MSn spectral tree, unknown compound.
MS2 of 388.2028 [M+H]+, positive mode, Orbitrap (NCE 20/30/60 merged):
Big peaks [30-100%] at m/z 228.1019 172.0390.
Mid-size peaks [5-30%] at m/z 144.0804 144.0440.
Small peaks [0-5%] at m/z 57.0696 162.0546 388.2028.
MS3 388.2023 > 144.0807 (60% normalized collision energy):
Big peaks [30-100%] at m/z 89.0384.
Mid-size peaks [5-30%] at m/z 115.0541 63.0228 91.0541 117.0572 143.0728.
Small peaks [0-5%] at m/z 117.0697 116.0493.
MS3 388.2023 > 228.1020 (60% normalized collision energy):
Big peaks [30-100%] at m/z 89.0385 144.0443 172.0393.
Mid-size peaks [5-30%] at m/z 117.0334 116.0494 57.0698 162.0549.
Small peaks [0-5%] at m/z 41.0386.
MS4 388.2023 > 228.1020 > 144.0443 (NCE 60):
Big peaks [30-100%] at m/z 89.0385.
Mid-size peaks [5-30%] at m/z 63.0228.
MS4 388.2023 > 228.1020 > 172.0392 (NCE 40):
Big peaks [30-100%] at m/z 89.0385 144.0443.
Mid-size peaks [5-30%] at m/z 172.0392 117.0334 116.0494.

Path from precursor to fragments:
C24H26N3O2+ -(C14H16N2O2)-> C10H10N+
C24H26N3O2+ -(C10H12N2)-> C14H14NO2+ -(C5H8O)-> C9H6NO+
C24H26N3O2+ -(C10H12N2)-> C14H14NO2+ -(C4H8)-> C10H6NO2+
{"formula": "C24H25N3O2", "smiles": "CC(C)Cn1cc(C(=O)NCCc2c[nH]c3ccccc23)c2ccccc2c1=O"}
